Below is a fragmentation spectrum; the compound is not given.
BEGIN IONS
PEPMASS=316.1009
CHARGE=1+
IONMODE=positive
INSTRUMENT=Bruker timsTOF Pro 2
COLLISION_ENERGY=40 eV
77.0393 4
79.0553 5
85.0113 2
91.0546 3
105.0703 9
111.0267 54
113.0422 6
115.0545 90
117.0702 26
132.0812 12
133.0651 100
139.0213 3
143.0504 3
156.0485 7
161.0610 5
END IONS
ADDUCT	[M+H]+
PRECURSOR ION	C17H18NO3S+
FRAGMENTS	133.0651 C9H9O+, 115.0545 C9H7+, 111.0267 C6H7S+
DIAGNOSTIC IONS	77.0393 = phenyl
FORMULA	C17H17NO3S
RDBE	10
SMILES	CC(C(=O)NC1CC(C(=O)O)c2ccccc21)c1cccs1
